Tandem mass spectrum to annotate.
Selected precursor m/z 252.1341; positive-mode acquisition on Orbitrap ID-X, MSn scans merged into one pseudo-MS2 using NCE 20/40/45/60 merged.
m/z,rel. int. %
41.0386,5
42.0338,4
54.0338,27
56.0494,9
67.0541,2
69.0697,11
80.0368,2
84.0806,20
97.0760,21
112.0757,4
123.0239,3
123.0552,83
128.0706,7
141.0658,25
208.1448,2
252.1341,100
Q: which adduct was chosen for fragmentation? [M+H]+. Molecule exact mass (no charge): 251.1270. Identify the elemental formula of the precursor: C12H18N3O3+. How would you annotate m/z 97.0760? C5H9N2+. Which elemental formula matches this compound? C12H17N3O3. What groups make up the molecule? carboxylic acid; amide; piperidine; pyrazole. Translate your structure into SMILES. Cc1cc(C(=O)N2CCCCC2C(=O)O)n(C)n1.
